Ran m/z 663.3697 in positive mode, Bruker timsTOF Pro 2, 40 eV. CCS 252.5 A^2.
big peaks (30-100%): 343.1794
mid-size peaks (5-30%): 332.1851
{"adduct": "[2M+Na]+", "formula": "C18H25FN2O2", "fragments": "343.1794 C18H25FN2NaO2+"}
